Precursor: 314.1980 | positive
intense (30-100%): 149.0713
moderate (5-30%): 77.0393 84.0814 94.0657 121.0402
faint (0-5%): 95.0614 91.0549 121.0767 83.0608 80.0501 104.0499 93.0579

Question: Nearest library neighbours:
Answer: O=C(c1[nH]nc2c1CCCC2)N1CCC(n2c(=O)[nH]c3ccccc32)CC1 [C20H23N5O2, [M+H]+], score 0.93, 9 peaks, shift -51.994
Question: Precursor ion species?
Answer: [M+H]+
Question: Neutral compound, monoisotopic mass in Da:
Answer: 313.1903
Question: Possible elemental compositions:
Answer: C17H23N5O (+1.5 ppm), C17H31NS2 (+3.0 ppm), C12H23F4N5 (+5.6 ppm), C11H25F2N5O3 (-5.8 ppm), C12H29FN3O3P (-7.4 ppm); 17 CHNOPSFCl formulas within 10 ppm
Question: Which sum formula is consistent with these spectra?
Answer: C17H23N5O
Question: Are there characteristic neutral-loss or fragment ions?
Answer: 84.0814 = tetrahydropyridinium (piperidine type)
Question: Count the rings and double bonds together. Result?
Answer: 9
Question: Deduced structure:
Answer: Cn1nccc1C1CCCCN1C(=O)c1[nH]nc2c1CCCC2
Question: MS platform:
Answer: Bruker timsTOF Pro 2
Question: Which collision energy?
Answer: 60 eV
Question: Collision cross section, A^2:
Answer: 180.1
